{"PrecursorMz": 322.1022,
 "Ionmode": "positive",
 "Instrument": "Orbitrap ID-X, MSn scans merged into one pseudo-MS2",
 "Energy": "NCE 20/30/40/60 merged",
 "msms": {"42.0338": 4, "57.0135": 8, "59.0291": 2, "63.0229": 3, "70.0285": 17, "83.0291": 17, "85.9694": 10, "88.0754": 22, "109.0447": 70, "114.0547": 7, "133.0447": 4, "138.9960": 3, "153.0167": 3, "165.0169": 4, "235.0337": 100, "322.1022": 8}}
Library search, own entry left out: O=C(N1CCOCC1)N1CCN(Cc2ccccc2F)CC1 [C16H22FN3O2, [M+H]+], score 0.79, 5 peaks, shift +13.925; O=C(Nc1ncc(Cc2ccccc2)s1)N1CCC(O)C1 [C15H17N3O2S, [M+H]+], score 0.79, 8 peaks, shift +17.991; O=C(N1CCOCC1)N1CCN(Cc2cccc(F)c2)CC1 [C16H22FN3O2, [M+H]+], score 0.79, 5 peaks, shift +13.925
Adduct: [M+H]+
Which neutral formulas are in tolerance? C15H16FN3O2S (+0.6 ppm), C14H18ClF2NO3 (+1.9 ppm), C8H20ClN3O8 (+3.2 ppm); 29 CHNOPSFCl formulas within 5 ppm
Neutral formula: C15H16FN3O2S
Which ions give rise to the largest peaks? 235.0337 C11H8FN2OS+, 114.0547 C5H8NO2+, 109.0447 C7H6F+, 88.0754 C4H10NO+, 70.0285 C3H4NO+
Which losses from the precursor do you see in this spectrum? C4H9NO (morpholine) to 235.0337
What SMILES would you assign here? Fc1cccc(Cc2cnc(NC(=O)N3CCOCC3)s2)c1
